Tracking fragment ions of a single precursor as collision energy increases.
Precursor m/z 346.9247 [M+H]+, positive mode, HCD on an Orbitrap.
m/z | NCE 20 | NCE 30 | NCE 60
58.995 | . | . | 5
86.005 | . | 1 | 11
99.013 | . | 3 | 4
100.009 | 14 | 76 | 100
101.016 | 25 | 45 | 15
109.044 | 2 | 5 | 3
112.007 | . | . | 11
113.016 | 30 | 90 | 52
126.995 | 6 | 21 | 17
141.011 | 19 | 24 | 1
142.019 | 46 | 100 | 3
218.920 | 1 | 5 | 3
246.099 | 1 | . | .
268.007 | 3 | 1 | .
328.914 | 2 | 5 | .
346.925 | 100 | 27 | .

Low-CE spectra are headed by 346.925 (C11H9BrClN2O2S+); high-CE spectra are headed by 100.009 (C3H4N2S+).
Q: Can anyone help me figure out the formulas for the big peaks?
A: 112.007 C6H5Cl+; 100.009 C3H4N2S+; 86.005 C3H4NS+
Q: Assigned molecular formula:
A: C11H8BrClN2O2S
Q: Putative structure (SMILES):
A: O=C(COc1ccc(Cl)cc1Br)Nc1nccs1
Q: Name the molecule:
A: 2-(2-bromo-4-chlorophenoxy)-N-(1,3-thiazol-2-yl)acetamide
